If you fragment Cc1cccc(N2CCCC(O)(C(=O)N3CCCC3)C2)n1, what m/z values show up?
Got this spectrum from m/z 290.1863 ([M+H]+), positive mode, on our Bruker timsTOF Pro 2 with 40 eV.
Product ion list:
92.0502, 3; 98.0608, 5; 121.0766, 53; 135.0923, 5; 163.0873, 9; 173.1079, 11; 191.1185, 100; 201.1029, 10
CCS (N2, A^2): 165.9
